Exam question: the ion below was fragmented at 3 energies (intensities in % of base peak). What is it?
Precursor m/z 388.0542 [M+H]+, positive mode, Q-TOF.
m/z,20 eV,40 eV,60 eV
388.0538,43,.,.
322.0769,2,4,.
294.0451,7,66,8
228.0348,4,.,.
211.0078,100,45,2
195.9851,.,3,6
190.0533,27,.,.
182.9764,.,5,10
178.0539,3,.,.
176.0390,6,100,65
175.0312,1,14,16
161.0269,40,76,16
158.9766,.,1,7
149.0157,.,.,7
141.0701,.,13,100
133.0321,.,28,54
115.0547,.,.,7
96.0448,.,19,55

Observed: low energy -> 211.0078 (C11H9Cl2+) base peak; high energy -> 141.0701 (C11H9+) base peak.
Based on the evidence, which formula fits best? C17H19Cl2NO3S. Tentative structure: O=C(CC1CCS(=O)(=O)C1)N1CC=C(c2ccc(Cl)c(Cl)c2)CC1. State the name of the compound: 3-{2-[4-(3,4-dichlorophenyl)-1,2,3,6-tetrahydropyridin-1-yl]-2-oxoethyl}-1lambda6-thiolane-1,1-dione.
